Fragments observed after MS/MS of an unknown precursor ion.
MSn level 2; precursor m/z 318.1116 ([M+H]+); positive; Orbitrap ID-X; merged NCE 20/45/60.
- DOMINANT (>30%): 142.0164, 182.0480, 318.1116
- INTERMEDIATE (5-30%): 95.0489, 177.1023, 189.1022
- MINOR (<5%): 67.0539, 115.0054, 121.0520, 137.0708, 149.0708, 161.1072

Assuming [M+H]+, subtracting the adduct gives 318.1116 - 1.0073 = 317.1043 Da for the neutral.
28 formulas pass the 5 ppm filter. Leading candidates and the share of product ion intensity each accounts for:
C15H16ClN5O 0.0 ppm, 100%
C14H16N5O2P +0.5 ppm, 100%
C12H19N3O5S -0.7 ppm, 100%
C10H13F2N7O3 -1.5 ppm, 100%
NOTE: C15H16ClN5O and C14H16N5O2P tie on coverage -> reporting C15H16ClN5O (0.0 ppm, RDBE 10)
Explained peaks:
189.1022 C11H13N2O+, loss of C4H4ClN3
182.0480 C8H9ClN3+, loss of C7H8N2O
177.1023 C10H13N2O+, loss of C5H4ClN3
149.0708 C8H9N2O+, loss of C7H8ClN3
142.0164 C5H5ClN3+, loss of C10H12N2O
137.0708 C7H9N2O+, loss of C8H8ClN3
Annotated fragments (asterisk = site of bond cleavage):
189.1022 *CC(C*)Cn1nc(C2CC2)ccc1=O
182.0480 *CC1CN(c2ncc(Cl)cn2)C1
149.0708 *Cn1nc(C2CC2)ccc1=O
137.0708 *n1nc(C2CC2)ccc1=O
Formula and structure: C15H16ClN5O; c1(=O)ccc(C2CC2)nn1CC1CN(c2ncc(Cl)cn2)C1
